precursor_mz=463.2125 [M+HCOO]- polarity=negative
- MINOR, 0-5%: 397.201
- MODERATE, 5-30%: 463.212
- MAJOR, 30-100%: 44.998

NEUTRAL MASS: 418.2156
FORMULA: C24H31FO5
CLASS: Steroids and steroid derivatives / Pregnane steroids
SMILES: CC(=O)OC1(C(C)=O)CCC2C3CC(C)C4=CC(=O)C=CC4(C)C3(F)C(O)CC21C
NAME: Fluorometholone acetate
INSTRUMENT: Orbitrap ID-X
COLLISION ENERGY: NCE 15
